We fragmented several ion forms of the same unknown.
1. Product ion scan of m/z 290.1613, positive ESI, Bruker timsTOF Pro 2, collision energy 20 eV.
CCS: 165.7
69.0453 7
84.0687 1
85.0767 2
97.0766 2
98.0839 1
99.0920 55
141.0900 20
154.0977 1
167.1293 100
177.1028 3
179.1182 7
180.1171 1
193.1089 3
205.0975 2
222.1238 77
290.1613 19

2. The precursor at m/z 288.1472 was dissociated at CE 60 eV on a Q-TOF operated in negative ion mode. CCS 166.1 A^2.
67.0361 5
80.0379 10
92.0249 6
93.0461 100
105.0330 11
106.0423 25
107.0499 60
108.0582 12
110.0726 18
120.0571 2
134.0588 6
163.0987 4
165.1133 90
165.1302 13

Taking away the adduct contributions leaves 289.1540 from 290.1613 as [M+H]+, 289.1545 from 288.1472 as [M-H]-.
Composition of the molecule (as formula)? C14H19N5O2. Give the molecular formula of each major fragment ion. from the [M-H]- precursor, 165.1133 C8H13N4-; 110.0726 C5H8N3-; 108.0582 C5H6N3-; 106.0423 C5H4N3-; 93.0461 C5H5N2-. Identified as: N-[(furan-3-yl)methyl]-3-(1H-imidazol-2-yl)-4-methylpiperazine-1-carboxamide. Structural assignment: CN1CCN(C(=O)NCc2ccoc2)CC1c1ncc[nH]1.
